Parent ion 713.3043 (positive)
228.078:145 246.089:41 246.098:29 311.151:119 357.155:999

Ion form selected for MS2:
[2M+H]+
State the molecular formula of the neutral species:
C18H20N4O4
Fragment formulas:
357.155 C18H21N4O4+; 311.151 C17H19N4O2+; 228.078 C12H10N3O2+
Output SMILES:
Cn1cncc1C(=O)Nc1cccc(C(=O)N2CCCCC2C(=O)O)c1
Common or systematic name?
1-[3-(1-methyl-1H-imidazole-5-amido)benzoyl]piperidine-2-carboxylic acid
MS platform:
Bruker timsTOF Pro 2
Energy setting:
40 eV
CCS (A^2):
249.2
